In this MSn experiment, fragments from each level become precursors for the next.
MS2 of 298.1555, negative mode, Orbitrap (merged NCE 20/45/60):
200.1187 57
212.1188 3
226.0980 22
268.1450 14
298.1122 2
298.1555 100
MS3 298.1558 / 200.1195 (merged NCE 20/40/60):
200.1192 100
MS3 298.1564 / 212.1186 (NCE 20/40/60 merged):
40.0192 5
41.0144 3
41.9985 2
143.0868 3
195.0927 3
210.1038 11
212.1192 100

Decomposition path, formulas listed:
C17H20N3O2-, minus C5H6O2 gives C12H14N3-
C17H20N3O2-, minus C4H6O2 gives C13H14N3-
Adduct: [M-H]-
Formula: C17H21N3O2
Smiles: Cc1cc(C)c(-c2cc(NC(=O)C3CCOC3)n[nH]2)cc1C
